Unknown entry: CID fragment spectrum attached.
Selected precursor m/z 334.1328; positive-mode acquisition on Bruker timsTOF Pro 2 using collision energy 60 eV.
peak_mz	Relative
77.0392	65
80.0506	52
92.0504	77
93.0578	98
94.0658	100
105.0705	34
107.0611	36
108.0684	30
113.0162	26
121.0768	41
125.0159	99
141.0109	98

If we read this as [M+H]+, the neutral should be 334.1328 - 1.0073 = 333.1255 Da.
formula_candidates=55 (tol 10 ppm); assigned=C17H20ClN3O2; error=+3.4 ppm; rdbe=9
Main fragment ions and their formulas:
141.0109 C7H6ClO+, loss of C10H15N3O
125.0159 C7H6Cl+, loss of C10H15N3O2; chlorobenzyl
94.0658 C6H8N+, loss of C11H13ClN2O2
93.0578 C6H7N+, loss of C11H14ClN2O2
92.0504 C6H6N+, loss of C11H15ClN2O2
80.0506 C5H6N+, loss of C12H15ClN2O2
77.0392 C6H5+, loss of C11H16ClN3O2; phenyl
Fragment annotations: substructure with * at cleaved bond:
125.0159 *Cc1ccc(Cl)cc1*
94.0658 *Cc1cccnc1
93.0578 *Cc1cccnc1
92.0504 *Cc1cccnc1
Conclusion: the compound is CCOc1cc(Cl)ccc1CNC(=O)N(C)Cc1cccnc1, formula C17H20ClN3O2.
